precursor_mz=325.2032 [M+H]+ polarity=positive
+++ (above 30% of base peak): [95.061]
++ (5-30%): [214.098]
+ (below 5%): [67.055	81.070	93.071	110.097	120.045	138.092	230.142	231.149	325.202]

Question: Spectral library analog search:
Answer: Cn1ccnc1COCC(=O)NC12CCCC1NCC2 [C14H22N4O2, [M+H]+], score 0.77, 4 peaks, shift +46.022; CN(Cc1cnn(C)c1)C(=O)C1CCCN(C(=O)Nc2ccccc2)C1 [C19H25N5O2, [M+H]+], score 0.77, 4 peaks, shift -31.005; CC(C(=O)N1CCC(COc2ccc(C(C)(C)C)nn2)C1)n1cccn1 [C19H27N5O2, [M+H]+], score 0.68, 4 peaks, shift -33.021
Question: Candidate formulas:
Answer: C16H25FN4O2 (-0.7 ppm), C19H24N4O (+2.8 ppm), C14H30FN2O3P (-5.8 ppm), C15H30ClFN2O2 (-6.4 ppm); 23 CHNOPSFCl formulas within 10 ppm
Question: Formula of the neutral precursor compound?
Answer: C19H24N4O
Question: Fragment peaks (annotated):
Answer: 214.098 C12H12N3O+, 120.045 C7H6NO+, 95.061 C5H7N2+
Question: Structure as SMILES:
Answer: Cn1cc(CNc2ccc(C(=O)N3CC4CCCC4C3)cc2)cn1
Question: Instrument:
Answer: Bruker timsTOF Pro 2
Question: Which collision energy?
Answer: 40 eV
Question: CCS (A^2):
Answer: 189.1
